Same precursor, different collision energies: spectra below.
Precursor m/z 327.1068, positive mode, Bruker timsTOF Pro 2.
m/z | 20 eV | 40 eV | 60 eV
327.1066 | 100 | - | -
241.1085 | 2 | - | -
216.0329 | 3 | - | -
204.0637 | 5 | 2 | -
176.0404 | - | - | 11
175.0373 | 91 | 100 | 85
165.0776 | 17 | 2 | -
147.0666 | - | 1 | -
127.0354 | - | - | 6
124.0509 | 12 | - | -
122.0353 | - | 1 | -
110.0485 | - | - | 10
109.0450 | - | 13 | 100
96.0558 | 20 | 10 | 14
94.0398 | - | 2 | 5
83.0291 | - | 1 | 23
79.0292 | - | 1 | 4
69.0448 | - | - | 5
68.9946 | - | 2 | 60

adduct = [M+H]+
formula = C14H13F3N4O2
smiles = CN(Cc1ccc(OC(F)(F)F)cc1)C(=O)c1nccnc1N
name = 3-amino-N-methyl-N-{[4-(trifluoromethoxy)phenyl]methyl}pyrazine-2-carboxamide
